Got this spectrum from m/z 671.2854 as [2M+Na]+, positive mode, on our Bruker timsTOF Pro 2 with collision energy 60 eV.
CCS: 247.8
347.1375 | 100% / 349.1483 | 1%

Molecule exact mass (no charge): 324.1474
What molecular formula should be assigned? C19H20N2O3
Which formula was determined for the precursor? C38H40N4NaO6+
